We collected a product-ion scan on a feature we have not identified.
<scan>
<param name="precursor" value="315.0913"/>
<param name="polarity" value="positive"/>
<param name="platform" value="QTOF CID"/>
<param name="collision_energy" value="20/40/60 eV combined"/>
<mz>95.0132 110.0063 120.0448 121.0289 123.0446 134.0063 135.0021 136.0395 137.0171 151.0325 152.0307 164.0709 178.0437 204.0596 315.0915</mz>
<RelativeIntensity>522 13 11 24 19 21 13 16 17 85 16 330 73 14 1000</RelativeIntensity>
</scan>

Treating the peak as [M+H]+ leaves a neutral of 315.0913 - 1.0073 = 314.0840 Da.
63 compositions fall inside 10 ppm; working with C15H14N4O2S (+0.9 ppm; RDBE 11).
Proposed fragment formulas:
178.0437 C8H8N3S+, loss of C7H7NO2
164.0709 C9H10NO2+, loss of C6H5N3S
95.0132 C5H3O2+, loss of C10H12N4S
The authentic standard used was 1-(furan-3-carbonyl)-4-{thieno[3,2-d]pyrimidin-4-yl}piperazine, C15H14N4O2S, SMILES O=C(c1ccoc1)N1CCN(c2ncnc3ccsc23)CC1.
